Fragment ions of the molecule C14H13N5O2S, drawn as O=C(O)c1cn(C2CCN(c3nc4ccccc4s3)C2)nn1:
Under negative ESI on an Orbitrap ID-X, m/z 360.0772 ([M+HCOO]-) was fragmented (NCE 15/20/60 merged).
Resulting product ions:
ms2 = {
    57.9752: 3,
    134.0064: (18, "C7H4NS-"),
    148.0095: (13, "C7H4N2S-"),
    149.0173: (12, "C7H5N2S-"),
    163.0330: (9, "C8H7N2S-"),
    242.0753: 4,
    270.0816: (100, "C13H12N5S-")
}
